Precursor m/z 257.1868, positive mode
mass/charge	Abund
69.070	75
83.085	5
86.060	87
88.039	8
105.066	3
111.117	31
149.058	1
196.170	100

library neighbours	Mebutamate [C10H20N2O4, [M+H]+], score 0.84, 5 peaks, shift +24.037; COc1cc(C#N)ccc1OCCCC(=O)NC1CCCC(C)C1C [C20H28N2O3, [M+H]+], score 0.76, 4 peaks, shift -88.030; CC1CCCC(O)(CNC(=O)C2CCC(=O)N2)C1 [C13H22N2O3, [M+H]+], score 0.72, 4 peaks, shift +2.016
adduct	[M+H]+
formula	C13H24N2O3
fragments	196.170 C12H22NO+; 86.060 C4H8NO+; 69.070 C5H9+
smiles	CC1(C)CCCCC1CC(=O)NCCOC(N)=O
instrument	Bruker timsTOF Pro 2
collision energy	40 eV
ccs	162.9
